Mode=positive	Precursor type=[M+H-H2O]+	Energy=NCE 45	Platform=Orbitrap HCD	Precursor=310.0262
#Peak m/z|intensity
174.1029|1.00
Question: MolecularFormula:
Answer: C14H18BrNOS
